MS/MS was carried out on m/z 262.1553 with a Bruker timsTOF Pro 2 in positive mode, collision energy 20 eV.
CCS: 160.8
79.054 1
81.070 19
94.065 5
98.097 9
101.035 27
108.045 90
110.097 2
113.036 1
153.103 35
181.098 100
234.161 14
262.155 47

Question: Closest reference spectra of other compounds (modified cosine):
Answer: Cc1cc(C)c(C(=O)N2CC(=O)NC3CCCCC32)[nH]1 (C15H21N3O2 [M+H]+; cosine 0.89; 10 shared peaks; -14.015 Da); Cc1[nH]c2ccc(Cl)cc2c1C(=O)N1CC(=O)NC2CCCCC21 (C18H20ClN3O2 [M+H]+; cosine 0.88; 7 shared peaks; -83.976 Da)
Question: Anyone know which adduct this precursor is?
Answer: [M+H]+
Question: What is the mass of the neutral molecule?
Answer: 261.1477
Question: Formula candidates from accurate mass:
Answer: C14H19N3O2 (+1.1 ppm), C13H24ClNO2 (-5.9 ppm), C7H16FN9O (+7.0 ppm); 8 CHNOPSFCl formulas within 10 ppm
Question: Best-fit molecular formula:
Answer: C14H19N3O2
Question: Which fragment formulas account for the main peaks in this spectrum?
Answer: 181.098 C9H13N2O2+; 153.103 C8H13N2O+; 108.045 C6H6NO+
Question: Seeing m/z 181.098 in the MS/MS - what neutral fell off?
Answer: C5H7N
Question: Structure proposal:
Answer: Cn1cccc1C(=O)N1CC(=O)NC2CCCCC21
Question: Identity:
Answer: 4-(1-methyl-1H-pyrrole-2-carbonyl)-decahydroquinoxalin-2-one
